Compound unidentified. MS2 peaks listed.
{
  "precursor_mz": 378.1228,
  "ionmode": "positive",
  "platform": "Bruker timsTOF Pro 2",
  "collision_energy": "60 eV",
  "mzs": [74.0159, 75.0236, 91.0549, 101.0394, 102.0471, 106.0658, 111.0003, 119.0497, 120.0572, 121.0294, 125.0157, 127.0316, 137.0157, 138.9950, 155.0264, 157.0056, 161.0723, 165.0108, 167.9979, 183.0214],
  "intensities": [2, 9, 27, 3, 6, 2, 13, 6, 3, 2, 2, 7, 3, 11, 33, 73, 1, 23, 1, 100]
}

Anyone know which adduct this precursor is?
[M+H]+
If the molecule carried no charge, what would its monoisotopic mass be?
377.1142
Annotation, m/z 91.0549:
C7H7+
Which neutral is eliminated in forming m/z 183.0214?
C9H13N3O2
Do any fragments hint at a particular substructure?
91.0549 = benzyl/tropylium
What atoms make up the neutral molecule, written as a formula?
C18H20ClN3O4
Functional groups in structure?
amide; secondary amine; benzene ring; piperidine; aryl chloride
Putative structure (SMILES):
O1CCOc2cc(CNC(=O)c3ncoc3C3CCNCC3)cc(Cl)c21
